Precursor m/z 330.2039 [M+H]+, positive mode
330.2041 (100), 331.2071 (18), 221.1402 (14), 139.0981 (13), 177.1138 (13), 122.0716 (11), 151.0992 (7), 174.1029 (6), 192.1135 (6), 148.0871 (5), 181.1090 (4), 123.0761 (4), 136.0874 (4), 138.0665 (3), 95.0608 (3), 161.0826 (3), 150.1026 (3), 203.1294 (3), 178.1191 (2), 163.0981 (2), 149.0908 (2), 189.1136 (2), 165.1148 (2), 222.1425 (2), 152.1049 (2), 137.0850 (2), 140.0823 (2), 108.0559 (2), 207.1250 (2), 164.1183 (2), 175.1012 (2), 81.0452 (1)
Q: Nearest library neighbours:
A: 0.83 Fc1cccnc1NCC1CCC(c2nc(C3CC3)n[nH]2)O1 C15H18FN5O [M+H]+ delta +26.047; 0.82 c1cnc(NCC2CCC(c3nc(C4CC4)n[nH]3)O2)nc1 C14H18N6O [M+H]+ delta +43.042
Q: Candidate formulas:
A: C18H26F3NO (-0.1 ppm), C16H23N7O (+0.7 ppm), C12H28FN3O6 (+1.2 ppm), C10H25F2N7O3 (-6.3 ppm), C10H28ClN7O3 (+7.3 ppm); 22 CHNOPSFCl formulas within 10 ppm
Q: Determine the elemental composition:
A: C16H23N7O
Q: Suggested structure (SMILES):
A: CN(C)c1nccc(NCC2CCC(c3nc(C4CC4)n[nH]3)O2)n1
Q: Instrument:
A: Bruker timsTOF Pro 2
Q: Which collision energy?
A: 20/40/60 eV combined
Q: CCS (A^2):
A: 182.5
